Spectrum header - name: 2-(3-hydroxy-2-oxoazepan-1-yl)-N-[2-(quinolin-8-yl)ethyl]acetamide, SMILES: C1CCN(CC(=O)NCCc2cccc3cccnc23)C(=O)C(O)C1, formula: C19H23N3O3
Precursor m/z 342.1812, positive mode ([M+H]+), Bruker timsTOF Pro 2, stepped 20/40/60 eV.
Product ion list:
70.065;10 C4H8N+ | 85.065;15 C5H9O+ | 114.092;92 C6H12NO+ | 142.087;56 C7H12NO2+ | 156.081;69 C11H10N+ | 170.082;66 C8H12NO3+ | 173.108;26 C11H13N2+ | 342.182;100 C19H24N3O3+
Ion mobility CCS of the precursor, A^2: 183.6
